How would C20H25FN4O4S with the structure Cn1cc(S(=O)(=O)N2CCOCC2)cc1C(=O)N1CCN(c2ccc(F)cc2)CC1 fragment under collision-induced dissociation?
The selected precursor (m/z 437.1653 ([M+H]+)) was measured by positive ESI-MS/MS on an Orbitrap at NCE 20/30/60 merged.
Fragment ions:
- strong, > 30 %: 124.039,257.059 [C10H13N2O4S+]
- medium, 5–30 %: 53.038 [C4H5+],80.049 [C5H6N+],172.006 [C6H6NO3S+],207.093 [C11H12FN2O+],286.135 [C16H17FN3O+],437.165 [C20H26FN4O4S+]
- weak, ≤ 5 %: 96.044 [C5H6NO+],108.044 [C6H6NO+],287.143,350.097 [C16H17FN3O3S+]
